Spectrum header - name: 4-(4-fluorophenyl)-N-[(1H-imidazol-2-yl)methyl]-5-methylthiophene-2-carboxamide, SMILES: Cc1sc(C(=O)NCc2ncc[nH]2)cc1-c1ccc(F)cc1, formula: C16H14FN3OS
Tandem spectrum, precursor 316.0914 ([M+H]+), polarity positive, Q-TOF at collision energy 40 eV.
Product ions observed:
strong (>30%): 219.0284
medium (5-30%): 81.0446 147.0611 221.0251
weak (<5%): 191.0326 193.0489
CCS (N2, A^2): 181.8
